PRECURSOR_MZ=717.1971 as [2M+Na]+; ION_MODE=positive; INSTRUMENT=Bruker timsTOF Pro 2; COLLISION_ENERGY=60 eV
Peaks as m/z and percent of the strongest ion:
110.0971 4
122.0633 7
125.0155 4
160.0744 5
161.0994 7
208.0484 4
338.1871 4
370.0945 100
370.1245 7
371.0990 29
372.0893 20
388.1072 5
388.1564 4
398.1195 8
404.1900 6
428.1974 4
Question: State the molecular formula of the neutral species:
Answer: C17H18ClN3O3
Question: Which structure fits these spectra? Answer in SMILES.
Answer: Clc1ccccc1CN(CC1CC1)C(=O)c1cc(C(=O)O)nn1C
